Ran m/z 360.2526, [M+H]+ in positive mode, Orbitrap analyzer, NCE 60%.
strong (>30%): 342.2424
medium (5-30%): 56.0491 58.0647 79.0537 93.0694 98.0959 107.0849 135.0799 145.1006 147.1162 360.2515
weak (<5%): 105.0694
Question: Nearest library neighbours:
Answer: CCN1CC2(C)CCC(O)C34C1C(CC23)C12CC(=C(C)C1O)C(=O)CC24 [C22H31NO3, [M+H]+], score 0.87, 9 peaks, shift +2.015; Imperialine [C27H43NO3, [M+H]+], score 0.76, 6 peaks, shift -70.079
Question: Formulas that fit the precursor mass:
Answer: C17H33F4NO2 (+1.6 ppm), C22H33NO3 (-2.0 ppm), C15H30FN7O2 (+2.3 ppm); 9 CHNOPSFCl formulas within 5 ppm
Question: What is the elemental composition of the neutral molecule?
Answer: C22H33NO3
Question: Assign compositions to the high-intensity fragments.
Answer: 342.2424 C22H32NO2+; 107.0849 C8H11+; 58.0647 C3H8N+
Question: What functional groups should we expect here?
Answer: alcohol; tertiary amine; piperidine
Question: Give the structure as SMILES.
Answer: C=C1C2CC3(C1O)C1CC4C5(C)CCC(O)C4(C1N(CC)C5)C3CC2O
Question: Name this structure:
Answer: 12-epi-Napelline
